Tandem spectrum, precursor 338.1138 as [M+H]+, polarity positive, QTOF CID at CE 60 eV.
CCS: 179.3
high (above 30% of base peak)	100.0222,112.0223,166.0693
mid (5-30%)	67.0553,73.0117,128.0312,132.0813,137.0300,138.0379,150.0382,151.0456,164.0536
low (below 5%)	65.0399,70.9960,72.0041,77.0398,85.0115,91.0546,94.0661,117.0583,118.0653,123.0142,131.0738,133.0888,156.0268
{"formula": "C16H17F2N3OS", "name": "6-(difluoromethyl)-N-[1-(4-methyl-1,3-thiazol-2-yl)cyclopentyl]pyridine-3-carboxamide", "smiles": "Cc1csc(C2(NC(=O)c3ccc(C(F)F)nc3)CCCC2)n1"}
